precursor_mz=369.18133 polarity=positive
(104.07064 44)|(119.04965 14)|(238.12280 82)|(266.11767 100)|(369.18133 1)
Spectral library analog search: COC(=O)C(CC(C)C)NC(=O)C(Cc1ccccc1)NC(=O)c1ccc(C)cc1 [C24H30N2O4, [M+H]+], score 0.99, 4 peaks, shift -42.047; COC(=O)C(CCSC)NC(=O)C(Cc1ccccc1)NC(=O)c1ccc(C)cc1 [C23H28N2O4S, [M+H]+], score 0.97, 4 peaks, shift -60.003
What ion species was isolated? [M+H]+
Elemental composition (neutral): C21H24N2O4
Candidate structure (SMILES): COC(=O)CCNC(=O)C(Cc1ccccc1)NC(=O)c1ccc(C)cc1
Instrument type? Orbitrap ID-X
Which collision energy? 15% (normalized)
